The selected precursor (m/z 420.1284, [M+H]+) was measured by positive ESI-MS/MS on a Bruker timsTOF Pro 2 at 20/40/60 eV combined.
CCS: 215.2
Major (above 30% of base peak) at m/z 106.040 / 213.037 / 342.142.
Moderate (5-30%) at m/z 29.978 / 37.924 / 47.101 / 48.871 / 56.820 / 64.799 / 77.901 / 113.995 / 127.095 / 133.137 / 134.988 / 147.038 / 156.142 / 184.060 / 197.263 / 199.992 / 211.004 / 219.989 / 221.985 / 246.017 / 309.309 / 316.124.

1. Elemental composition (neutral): C19H16F3N5O3
2. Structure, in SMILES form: c1(C(F)(F)F)c(C(=O)N2CCOC(c3ccccc3)C2)cnn1-c1ccc(=O)[nH]n1
